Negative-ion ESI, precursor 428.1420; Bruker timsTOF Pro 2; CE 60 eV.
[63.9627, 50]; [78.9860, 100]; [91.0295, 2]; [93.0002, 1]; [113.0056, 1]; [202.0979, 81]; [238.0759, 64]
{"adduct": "[M-H]-", "neutral_mass": "429.1489", "formula": "C19H28ClN3O4S", "precursor_ion": "C19H27ClN3O4S-", "fragments": "238.0759 C11H13ClN3O-, 202.0979 C11H12N3O-, 78.9860 CH3O2S-", "smiles": "CS(=O)(=O)CC1(CNc2ncc(C(=O)N3CCCCC3)cc2Cl)CCOCC1"}
